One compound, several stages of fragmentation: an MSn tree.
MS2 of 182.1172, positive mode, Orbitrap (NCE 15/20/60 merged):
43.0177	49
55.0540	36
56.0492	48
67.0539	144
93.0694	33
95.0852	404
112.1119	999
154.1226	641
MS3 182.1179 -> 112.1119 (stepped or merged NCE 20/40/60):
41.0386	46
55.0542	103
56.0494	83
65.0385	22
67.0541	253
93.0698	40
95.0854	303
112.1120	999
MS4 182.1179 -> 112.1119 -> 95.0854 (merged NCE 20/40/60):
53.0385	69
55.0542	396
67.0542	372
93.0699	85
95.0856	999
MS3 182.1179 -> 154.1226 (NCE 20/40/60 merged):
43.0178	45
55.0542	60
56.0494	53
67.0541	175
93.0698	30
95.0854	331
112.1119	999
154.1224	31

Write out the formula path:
C10H16NO2+ -(C3H2O2)-> C7H14N+ -(H3N)-> C7H11+
C10H16NO2+ -(CO)-> C9H16NO+
adduct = [M+H-H2O]+
formula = C10H17NO3
class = Carboxylic acids and derivatives
smiles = CC(=O)NC1(C(=O)O)CCC(C)CC1
